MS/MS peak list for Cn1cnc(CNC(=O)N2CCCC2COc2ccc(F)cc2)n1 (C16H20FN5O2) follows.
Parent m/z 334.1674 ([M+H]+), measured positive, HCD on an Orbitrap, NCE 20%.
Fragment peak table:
> 30 %: 139.062 / 196.113. 5–30 %: 222.093 / 334.168. ≤ 5 %: 84.081 / 114.066.
